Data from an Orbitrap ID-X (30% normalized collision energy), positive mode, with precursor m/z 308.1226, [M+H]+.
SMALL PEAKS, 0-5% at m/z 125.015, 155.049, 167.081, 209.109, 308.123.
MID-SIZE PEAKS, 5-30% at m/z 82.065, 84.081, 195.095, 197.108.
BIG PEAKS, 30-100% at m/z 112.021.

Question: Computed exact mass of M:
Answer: 307.1155
Question: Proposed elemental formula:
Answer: C15H18FN3OS
Question: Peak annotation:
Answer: 197.108 C10H14FN2O+; 195.095 C10H15N2S+; 112.021 C5H6NS+; 84.081 C5H10N+; 82.065 C5H8N+
Question: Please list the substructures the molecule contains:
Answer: tertiary amine; pyridine; pyrrolidine; thiazole; aryl fluoride
Question: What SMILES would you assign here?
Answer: Cc1ncsc1CN1CCC(COc2ccc(F)cn2)C1
